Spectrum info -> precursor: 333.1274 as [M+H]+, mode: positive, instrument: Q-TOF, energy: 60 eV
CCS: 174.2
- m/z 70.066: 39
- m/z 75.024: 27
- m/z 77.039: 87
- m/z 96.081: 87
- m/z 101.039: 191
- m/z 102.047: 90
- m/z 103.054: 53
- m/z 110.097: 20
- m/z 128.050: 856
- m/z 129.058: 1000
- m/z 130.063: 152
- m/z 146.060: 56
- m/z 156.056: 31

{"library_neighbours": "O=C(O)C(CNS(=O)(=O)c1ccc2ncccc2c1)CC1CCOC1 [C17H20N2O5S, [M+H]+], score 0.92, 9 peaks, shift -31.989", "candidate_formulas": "C17H20N2O3S (+2.0 ppm), C15H22FO5P (+3.7 ppm), C13H24F3O2PS (+4.4 ppm), C14H16N6O4 (-9.6 ppm); 73 CHNOPSFCl formulas within 10 ppm", "formula": "C17H20N2O3S", "smiles": "O=S(=O)(c1cccc2ccncc12)N1CCCC1C1CCCO1"}
